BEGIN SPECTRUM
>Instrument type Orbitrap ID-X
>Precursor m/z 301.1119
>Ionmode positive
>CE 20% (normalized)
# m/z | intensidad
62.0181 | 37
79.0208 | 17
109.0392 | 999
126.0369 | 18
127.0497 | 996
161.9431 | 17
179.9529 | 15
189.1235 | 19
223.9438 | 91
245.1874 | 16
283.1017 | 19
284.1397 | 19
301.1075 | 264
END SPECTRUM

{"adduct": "[M+H]+", "formula": "C15H16N4OS", "precursor_ion": "C15H17N4OS+", "rdbe": "10", "groups": "amide, nitrile, thiophene, pyrazole", "smiles": "C1c2sc(NC(=O)c3ccn(C)n3)c(C#N)c2CCC1C", "name": "N-(3-cyano-6-methyl-4,5,6,7-tetrahydro-1-benzothiophen-2-yl)-1-methyl-1H-pyrazole-3-carboxamide"}
